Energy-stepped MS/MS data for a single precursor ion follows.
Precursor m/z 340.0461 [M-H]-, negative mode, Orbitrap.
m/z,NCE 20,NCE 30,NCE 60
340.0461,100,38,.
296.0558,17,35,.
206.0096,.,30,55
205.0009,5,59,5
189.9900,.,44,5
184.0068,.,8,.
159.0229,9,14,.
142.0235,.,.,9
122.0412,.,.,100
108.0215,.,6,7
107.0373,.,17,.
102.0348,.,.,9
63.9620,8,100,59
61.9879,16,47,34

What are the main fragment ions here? 296.0558 C14H12F2NO2S-; 206.0096 C7H6F2NO2S-; 205.0009 C7H5F2NO2S-; 189.9900 C7H4F2O2S-; 63.9620 O2S-
Best-fit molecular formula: C15H13F2NO4S
Molecular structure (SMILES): O=C(O)c1cccc(CNS(=O)(=O)c2ccc(C(F)F)cc2)c1
